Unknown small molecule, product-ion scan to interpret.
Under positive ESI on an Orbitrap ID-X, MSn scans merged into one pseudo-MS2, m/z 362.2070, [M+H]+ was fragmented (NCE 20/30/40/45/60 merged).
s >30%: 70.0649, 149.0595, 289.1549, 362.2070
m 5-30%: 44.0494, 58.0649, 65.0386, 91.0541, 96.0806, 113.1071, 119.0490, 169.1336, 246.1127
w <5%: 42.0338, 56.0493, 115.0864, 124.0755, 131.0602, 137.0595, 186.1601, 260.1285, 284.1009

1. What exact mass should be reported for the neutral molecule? 361.2002
2. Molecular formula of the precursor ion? C19H28N3O4+
3. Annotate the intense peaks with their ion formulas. 289.1549 C16H21N2O3+, 149.0595 C9H9O2+, 70.0649 C4H8N+
4. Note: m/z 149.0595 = C9H9O2+
5. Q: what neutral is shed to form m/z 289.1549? C3H7NO
6. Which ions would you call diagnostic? 91.0541 = benzyl/tropylium
7. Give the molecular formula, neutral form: C19H27N3O4
8. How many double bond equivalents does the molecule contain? 8
9. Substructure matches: amide; tertiary amine; benzene ring; piperidine
10. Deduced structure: CC(C(=O)NC1CCN(CC(=O)N(C)C)CC1)c1ccc2c(c1)OCO2
